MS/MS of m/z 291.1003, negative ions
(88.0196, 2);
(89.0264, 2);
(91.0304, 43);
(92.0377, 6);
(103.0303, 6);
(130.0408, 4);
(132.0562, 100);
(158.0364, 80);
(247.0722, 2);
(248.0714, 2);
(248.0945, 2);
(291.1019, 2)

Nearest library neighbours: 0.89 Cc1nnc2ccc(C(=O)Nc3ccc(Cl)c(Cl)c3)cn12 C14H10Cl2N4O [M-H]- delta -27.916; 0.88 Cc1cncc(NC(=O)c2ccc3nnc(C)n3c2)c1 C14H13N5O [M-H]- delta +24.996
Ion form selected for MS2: [M-H]-
What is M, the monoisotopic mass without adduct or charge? 292.1073
Candidate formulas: C15H12N6O (+1.1 ppm), C8H18F2N2O7 (-2.2 ppm), C7H16F4N6S (-6.0 ppm), C10H18FN4O3P (-8.5 ppm), C8H17N6O4P (+9.2 ppm); 38 CHNOPSFCl formulas within 10 ppm
Determine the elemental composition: C15H12N6O
In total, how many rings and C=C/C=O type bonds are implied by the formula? 13
Substructures: amide, pyridine, imidazole
SMILES: C(=O)(Nc1ccc2nccn2c1)c1ccc2nnc(C)n2c1
MS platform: Bruker timsTOF Pro 2
Energy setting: 40 eV
Collision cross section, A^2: 171.0
